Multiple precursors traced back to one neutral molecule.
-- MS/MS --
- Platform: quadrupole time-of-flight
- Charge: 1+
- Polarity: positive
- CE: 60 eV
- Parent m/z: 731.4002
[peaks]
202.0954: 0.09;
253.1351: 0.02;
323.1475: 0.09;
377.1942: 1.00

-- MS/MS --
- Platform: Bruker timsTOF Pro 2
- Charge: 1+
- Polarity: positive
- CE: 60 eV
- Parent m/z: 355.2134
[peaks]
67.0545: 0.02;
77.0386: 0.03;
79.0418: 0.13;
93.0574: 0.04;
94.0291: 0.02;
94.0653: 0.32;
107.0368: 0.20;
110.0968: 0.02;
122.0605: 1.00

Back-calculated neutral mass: 354.2055 from 731.4002 as [2M+Na]+; 354.2061 from 355.2134 as [M+H]+.
Molecular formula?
C20H26N4O2
Formula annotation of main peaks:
from the [M+H]+ precursor, 122.0605 C7H8NO+; 94.0653 C6H8N+; 93.0574 C6H7N+; 79.0418 C5H5N+; 77.0386 C6H5+
Structure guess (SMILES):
C1CC1Cc1noc(C23CCCC2CN(C(=O)c2cc[nH]c2CC)C3)n1
